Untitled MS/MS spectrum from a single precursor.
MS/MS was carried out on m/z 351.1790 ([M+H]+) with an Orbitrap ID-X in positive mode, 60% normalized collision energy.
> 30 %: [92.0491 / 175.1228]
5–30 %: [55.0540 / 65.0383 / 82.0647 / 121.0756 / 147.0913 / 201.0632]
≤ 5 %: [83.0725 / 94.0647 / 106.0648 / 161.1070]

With [M+H]+ as the ion type, we get M = 351.1790 - 1.0073 = 350.1717.
Taking C18H21F3N4 from the 22 candidates at 5 ppm (-0.3 ppm error, RDBE 9).
Peak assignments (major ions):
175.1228 C11H15N2+, loss of C7H7F3N2
147.0913 C9H11N2+, loss of C9H11F3N2
121.0756 C7H9N2+, loss of C11H13F3N2
92.0491 C6H6N+, loss of C12H16F3N3
55.0540 C4H7+, loss of C14H15F3N4
Bond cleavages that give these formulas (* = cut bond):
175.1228 *C1CCCN(Cc2ccncc2)C1
92.0491 *Cc1ccncc1
These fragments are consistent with N-methyl-N-{1-[(pyridin-4-yl)methyl]piperidin-3-yl}-3-(trifluoromethyl)pyridin-2-amine, C18H21F3N4 (N(C)(c1ncccc1C(F)(F)F)C1CCCN(Cc2ccncc2)C1).
